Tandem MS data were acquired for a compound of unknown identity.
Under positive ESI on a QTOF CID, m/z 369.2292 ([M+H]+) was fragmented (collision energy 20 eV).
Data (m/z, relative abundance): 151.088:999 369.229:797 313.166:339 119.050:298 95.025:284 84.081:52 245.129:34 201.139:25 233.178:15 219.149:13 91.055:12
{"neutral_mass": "368.2212", "fragments": "313.166 C17H21N4O2+; 151.088 C8H11N2O+; 119.050 C8H7O+", "formula": "C21H28N4O2", "smiles": "c1cccc(C(=O)NC2CCN(C(=O)c3cnn(C(C)(C)C)c3)CC2)c1C"}
